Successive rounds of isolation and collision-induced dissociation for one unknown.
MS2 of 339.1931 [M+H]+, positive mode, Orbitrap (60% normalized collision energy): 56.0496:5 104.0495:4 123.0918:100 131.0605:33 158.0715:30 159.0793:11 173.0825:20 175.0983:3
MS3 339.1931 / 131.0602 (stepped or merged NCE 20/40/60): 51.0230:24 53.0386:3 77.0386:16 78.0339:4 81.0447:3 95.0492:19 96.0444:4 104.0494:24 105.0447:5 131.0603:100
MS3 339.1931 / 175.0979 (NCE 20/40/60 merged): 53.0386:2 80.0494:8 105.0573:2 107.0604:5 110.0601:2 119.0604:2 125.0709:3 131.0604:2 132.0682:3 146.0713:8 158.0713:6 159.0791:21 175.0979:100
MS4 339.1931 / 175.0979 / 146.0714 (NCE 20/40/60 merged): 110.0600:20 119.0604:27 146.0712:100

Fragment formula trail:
C18H23N6O+, minus C10H16N4O gives C8H7N2+
C18H23N6O+, minus C9H12N2O gives C9H11N4+, minus CH3N gives C8H8N3+
{"formula": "C18H22N6O", "smiles": "Cc1nn(C)c(C)c1CCC(=O)NCc1ccc(-n2ccnc2)nc1"}
